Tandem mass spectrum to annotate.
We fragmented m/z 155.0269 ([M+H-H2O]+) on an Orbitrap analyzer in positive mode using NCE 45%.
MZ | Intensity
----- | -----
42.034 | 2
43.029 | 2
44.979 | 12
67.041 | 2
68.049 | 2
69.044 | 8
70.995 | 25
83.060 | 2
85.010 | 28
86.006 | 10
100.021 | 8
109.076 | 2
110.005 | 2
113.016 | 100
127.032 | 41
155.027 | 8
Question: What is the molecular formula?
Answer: C6H8N2O2S
Question: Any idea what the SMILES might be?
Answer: Nc1nc(CCC(=O)O)cs1
